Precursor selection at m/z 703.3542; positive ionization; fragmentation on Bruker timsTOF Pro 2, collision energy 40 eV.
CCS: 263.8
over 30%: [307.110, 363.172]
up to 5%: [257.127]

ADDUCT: [2M+Na]+
NEUTRAL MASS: 340.1821
FORMULA: C17H28N2O3S
